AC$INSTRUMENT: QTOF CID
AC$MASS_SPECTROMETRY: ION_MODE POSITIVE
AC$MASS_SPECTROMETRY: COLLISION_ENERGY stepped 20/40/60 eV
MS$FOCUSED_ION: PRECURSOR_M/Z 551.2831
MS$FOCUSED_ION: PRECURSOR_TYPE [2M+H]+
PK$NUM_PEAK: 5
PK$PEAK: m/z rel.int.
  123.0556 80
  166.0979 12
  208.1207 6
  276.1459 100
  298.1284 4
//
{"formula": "C13H17N5O2", "fragments": "276.1459 C13H18N5O2+; 208.1207 C9H14N5O+; 166.0979 C8H12N3O+; 123.0556 C6H7N2O+", "groups": "amide, pyrazole", "smiles": "Cc1cn(C)nc1C(=O)N(C)Cc1noc(C2CC2)n1"}
